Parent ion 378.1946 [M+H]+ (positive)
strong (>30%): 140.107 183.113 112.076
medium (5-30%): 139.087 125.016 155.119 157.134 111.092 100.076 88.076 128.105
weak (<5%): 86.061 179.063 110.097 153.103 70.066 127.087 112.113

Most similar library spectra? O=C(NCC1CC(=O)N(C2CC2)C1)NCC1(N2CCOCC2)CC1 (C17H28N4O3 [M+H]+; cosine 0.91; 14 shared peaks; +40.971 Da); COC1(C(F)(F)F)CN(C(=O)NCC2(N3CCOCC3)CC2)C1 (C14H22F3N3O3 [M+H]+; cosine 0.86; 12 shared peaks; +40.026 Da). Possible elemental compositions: C20H28ClN3O2 (+0.8 ppm), C21H23N5O2 (+5.7 ppm), C11H29F2N7OS2 (+8.0 ppm); 60 CHNOPSFCl formulas within 10 ppm. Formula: C20H28ClN3O2. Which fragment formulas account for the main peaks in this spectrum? 183.113 C9H15N2O2+; 140.107 C8H14NO+; 139.087 C7H11N2O+; 125.016 C7H6Cl+; 112.076 C6H10NO+. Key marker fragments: 125.016 = chlorobenzyl; 100.076 = methylene-morpholinium. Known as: 1-{[1-(4-chlorophenyl)cyclobutyl]methyl}-3-{[1-(morpholin-4-yl)cyclopropyl]methyl}urea. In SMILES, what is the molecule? C1COCCN1C1(CNC(=O)NCC2(c3ccc(Cl)cc3)CCC2)CC1. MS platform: Bruker timsTOF Pro 2. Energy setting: 40 eV. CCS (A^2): 184.3.
